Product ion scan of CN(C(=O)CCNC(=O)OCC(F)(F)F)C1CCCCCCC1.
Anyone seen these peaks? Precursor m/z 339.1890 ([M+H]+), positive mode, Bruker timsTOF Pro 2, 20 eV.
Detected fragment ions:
strong (>30%): 198.0384 [C6H7F3NO3+] 229.0801 [C7H12F3N2O3+] 339.1893 [C15H26F3N2O3+]
medium (5-30%): 129.0668 [C5H9N2O2+]
weak (<5%): 98.0244 111.1178 [C8H15+]
